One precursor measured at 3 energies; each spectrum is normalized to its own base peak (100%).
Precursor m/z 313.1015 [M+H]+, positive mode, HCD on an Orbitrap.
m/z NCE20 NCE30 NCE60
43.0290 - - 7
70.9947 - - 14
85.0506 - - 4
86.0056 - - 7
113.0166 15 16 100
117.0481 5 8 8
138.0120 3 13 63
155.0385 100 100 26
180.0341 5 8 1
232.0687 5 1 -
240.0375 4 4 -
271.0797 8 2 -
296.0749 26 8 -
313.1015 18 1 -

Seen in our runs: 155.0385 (C5H7N4S+) tops the low-energy scan, 113.0166 (C4H5N2S+) tops the high-energy scan.
{"fragments": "296.0749 C10H14N7S2+, 155.0385 C5H7N4S+, 138.0120 C5H4N3S+, 113.0166 C4H5N2S+, 70.9947 C3H3S+", "formula": "C10H16N8S2", "smiles": "CN=C(NC#N)NCCSCc1csc(N=C(N)N)n1", "name": "Tiotidine"}
